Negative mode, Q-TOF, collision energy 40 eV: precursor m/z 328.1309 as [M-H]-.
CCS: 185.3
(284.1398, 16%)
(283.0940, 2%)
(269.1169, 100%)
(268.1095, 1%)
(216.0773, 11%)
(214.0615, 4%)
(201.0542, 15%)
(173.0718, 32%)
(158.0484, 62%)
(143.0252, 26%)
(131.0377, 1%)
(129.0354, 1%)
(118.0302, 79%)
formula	C17H19N3O4
fragments	173.0718 C10H9N2O-; 158.0484 C9H6N2O-; 118.0302 C7H4NO-
smiles	COc1ccc(-c2cc(C(=O)N3CCC(C)(C(=O)O)C3)[nH]n2)cc1
